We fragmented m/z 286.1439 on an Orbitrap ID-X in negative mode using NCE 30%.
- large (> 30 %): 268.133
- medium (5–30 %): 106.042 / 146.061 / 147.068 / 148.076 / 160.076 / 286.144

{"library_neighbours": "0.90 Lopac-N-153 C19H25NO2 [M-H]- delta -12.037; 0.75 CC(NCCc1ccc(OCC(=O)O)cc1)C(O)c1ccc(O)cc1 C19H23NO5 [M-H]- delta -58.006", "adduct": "[M-H]-", "formula": "C17H21NO3", "fragments": "268.133 C17H18NO2-; 148.076 C9H10NO-; 106.042 C7H6O-", "class": "Benzene and substituted derivatives / Phenethylamines", "groups": "phenol, alcohol, secondary amine, benzene ring", "smiles": "CC(NCCc1ccc(O)cc1)C(O)c1ccc(O)cc1", "name": "ritodrine"}
